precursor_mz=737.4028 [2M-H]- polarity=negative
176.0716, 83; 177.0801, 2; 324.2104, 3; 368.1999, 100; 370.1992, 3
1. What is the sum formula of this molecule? C21H27N3O3
2. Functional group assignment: carboxylic acid, amide, benzene ring, pyrazole
3. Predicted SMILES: Cc1nn(CC(C)C)c(C)c1CC(=O)N1Cc2ccccc2CC1C(=O)O
4. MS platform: Bruker timsTOF Pro 2
5. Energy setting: 20/40/60 eV combined
6. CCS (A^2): 268.5
